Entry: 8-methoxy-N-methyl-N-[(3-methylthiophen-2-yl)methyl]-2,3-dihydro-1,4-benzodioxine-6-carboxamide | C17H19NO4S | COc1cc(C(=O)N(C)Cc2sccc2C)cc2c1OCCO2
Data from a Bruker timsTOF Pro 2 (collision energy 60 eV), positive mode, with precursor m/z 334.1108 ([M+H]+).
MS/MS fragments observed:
67.055|7%, 77.039|18%, 107.013|22%, 109.029|10%, 111.027|100%, 137.024|19%, 165.055|16%, 193.050|12%
Ion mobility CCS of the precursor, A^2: 177.9
